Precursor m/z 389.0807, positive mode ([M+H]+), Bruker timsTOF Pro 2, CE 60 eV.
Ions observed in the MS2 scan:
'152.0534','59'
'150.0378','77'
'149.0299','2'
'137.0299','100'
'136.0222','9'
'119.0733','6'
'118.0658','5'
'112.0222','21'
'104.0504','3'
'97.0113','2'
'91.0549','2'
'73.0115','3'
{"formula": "C16H18F2N2O3S2", "groups": "sulfonamide; benzene ring; thiazole", "smiles": "Cc1cnc(C(NS(=O)(=O)c2ccc(OCC(F)F)cc2)C2CC2)s1"}
